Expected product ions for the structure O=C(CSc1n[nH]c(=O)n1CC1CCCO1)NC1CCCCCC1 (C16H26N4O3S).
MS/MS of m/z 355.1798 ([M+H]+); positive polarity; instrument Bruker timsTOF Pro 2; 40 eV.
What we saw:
242.061|100, 158.003|57, 85.066|39, 130.008|23, 132.024|12, 175.029|8
144.048|8, 214.066|6, 97.102|5, 157.019|5, 241.076|4, 224.050|3
259.086|3, 83.050|2
CCS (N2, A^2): 191.6
